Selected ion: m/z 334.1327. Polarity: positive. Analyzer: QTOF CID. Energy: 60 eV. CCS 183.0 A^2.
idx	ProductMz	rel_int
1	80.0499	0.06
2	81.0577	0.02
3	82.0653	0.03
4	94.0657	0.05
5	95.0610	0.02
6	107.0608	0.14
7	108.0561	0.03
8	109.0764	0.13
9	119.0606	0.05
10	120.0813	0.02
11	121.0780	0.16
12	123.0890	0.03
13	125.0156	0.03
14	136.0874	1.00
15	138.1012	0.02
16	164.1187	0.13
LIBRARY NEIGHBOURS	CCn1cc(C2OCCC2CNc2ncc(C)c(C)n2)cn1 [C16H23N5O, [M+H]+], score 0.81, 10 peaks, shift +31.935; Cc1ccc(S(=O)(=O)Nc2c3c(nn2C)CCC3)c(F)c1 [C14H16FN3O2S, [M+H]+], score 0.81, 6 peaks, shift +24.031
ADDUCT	[M+H]+
NEUTRAL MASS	333.1244
CANDIDATE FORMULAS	C17H20ClN3O2 (+3.1 ppm), C10H22F2N3O5P (-3.3 ppm), C14H21ClF5N (-8.5 ppm); 57 CHNOPSFCl formulas within 10 ppm
FORMULA	C17H20ClN3O2
FRAGMENTS	164.1187 C9H14N3+, 136.0874 C7H10N3+, 125.0156 C7H6Cl+, 119.0606 C7H7N2+, 109.0764 C6H9N2+, 108.0561 C5H6N3+, 107.0608 C6H7N2+
DIAGNOSTIC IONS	125.0156 = chlorobenzyl
SMILES	Cc1cc(OC(C)C(=O)Nc2c3c(nn2C)CCC3)ccc1Cl
